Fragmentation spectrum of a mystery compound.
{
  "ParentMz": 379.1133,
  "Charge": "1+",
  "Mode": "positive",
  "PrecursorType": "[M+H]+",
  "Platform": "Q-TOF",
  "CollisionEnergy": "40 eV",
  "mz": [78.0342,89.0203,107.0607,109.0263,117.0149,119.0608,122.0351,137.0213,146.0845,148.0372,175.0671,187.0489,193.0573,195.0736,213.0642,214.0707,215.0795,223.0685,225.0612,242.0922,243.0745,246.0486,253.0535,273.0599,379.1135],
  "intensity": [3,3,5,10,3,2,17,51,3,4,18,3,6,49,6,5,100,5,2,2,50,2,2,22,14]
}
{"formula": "C16H13F3N6O2", "name": "6-{5-[1-(pyridin-2-yl)-3-(trifluoromethyl)pyrrolidin-3-yl]-1,2,4-oxadiazol-3-yl}pyrimidin-4-ol", "smiles": "Oc1cc(-c2noc(C3(C(F)(F)F)CCN(c4ccccn4)C3)n2)ncn1"}
